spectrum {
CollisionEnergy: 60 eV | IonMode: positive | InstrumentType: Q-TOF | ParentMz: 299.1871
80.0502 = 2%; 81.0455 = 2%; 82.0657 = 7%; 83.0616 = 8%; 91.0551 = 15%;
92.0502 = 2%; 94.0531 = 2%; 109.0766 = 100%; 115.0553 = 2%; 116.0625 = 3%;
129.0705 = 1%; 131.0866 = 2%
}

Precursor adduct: [M+H]+. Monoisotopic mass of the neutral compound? 298.1794. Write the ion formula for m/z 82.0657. C5H8N+. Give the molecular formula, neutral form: C17H22N4O. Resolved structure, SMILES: c1ccc(C2CC2CNC(=O)NC(C)c2ccn(C)n2)cc1.
